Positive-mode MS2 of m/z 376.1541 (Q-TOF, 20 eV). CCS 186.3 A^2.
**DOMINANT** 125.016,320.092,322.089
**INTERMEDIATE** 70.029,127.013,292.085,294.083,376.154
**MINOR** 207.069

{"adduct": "[M+H]+", "precursor_ion": "C18H23ClN5O2+", "neutral_losses": "C4H8 (butene) to 320.092", "diagnostic_ions": "125.016 = chlorobenzyl", "formula": "C18H22ClN5O2", "rdbe": "10", "groups": "amide, lactam, benzene ring, piperazine, aryl chloride", "smiles": "CC(C)(C)n1cc(C(=O)N2CCN(Cc3ccc(Cl)cc3)C(=O)C2)nn1"}
